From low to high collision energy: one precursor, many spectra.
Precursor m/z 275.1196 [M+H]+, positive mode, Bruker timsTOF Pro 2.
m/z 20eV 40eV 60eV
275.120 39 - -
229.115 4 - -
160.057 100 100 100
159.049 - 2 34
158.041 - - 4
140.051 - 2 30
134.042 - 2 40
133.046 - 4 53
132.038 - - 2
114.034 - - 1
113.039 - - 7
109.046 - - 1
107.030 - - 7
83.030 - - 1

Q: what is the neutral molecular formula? C15H15FN2O2. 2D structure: O=C(O)C1CCCN1Cc1ccc(F)c2cccnc12. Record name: 1-[(5-fluoroquinolin-8-yl)methyl]pyrrolidine-2-carboxylic acid.
